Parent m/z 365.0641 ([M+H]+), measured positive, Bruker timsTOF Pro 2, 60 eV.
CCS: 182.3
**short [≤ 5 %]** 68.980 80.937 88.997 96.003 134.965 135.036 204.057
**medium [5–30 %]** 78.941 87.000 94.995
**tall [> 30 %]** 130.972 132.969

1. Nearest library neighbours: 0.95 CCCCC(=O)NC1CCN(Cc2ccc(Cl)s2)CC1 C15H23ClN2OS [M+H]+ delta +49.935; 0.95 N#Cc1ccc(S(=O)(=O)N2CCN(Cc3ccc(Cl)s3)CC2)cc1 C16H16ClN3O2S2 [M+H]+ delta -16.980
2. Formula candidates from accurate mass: C11H9ClF4N8 (-1.8 ppm), C16H14ClFN4OS (+2.0 ppm), C12H18FN4O2PS2 (-6.8 ppm); 157 CHNOPSFCl formulas within 10 ppm
3. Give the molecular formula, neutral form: C16H14ClFN4OS
4. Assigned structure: Cc1nc(C(=O)N(C)Cc2ccc(Cl)s2)nn1-c1ccc(F)cc1
